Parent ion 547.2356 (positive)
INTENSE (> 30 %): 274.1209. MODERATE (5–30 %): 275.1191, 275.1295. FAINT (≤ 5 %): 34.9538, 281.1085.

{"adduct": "[2M+H]+", "neutral_mass": "273.1147", "formula": "C11H19N3O3S", "instrument": "Bruker timsTOF Pro 2", "collision_energy": "20 eV", "ccs": "234.7"}
